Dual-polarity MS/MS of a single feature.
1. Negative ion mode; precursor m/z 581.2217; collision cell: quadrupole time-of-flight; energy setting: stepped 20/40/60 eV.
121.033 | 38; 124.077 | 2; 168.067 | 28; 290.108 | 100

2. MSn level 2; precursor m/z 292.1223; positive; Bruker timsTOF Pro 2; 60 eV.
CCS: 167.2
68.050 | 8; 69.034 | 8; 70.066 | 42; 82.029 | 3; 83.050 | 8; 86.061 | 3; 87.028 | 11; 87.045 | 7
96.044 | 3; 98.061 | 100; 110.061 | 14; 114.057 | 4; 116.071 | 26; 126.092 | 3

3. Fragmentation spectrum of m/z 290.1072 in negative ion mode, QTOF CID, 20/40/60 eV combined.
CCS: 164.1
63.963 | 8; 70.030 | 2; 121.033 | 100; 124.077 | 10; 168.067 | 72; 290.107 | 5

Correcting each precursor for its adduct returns 291.1145 from 581.2217 as [2M-H]-, 291.1150 from 292.1223 as [M+H]+, 291.1145 from 290.1072 as [M-H]-.
Predicted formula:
C12H21NO5S
Annotate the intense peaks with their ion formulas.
from the [M-H]- precursor, 168.067 C8H10NO3-, 124.077 C7H10NO-, 121.033 C4H9O2S-, 63.963 O2S-
What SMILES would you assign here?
CC(C)CS(=O)(=O)CCC(=O)N1CCC(C(=O)O)C1
Compound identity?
1-[3-(2-methylpropanesulfonyl)propanoyl]pyrrolidine-3-carboxylic acid
